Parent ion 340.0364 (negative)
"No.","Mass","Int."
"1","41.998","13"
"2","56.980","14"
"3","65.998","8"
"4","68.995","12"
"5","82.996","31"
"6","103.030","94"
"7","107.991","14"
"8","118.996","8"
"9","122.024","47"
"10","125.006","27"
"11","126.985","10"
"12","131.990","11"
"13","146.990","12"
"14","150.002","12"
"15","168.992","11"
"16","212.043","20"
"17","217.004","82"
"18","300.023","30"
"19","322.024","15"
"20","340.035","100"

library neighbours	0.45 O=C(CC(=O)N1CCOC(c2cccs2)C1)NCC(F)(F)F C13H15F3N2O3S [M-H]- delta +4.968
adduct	[M-H]-
formula	C14H10F3N3O2S
precursor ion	C14H9F3N3O2S-
fragments	322.024 C14H7F3N3OS-, 300.023 C14H7FN3O2S-, 217.004 C8H4F3N2S-, 125.006 C6H5OS-, 103.030 C6H3N2-
smiles	O=C(NN=C(CC(=O)c1cccs1)C(F)(F)F)c1cccnc1
instrument	Orbitrap ID-X
collision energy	merged NCE 20/30/60
